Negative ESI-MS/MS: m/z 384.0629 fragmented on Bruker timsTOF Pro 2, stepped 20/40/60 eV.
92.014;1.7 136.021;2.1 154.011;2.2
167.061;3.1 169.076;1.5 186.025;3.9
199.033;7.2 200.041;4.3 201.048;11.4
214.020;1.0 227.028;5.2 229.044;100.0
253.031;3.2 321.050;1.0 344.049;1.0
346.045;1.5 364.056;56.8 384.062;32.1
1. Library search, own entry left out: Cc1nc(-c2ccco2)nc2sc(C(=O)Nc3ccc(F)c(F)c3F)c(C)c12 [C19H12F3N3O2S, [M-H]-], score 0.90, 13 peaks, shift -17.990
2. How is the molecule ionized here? [M-H]-
3. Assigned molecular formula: C19H13F2N3O2S
4. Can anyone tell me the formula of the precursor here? C19H12F2N3O2S-
5. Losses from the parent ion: FH (hydrogen fluoride) to 364.056
6. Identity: N-(2,4-difluorophenyl)-2-(furan-2-yl)-4,5-dimethylthieno[2,3-d]pyrimidine-6-carboxamide
7. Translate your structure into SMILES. Cc1nc(-c2ccco2)nc2sc(C(=O)Nc3ccc(F)cc3F)c(C)c12
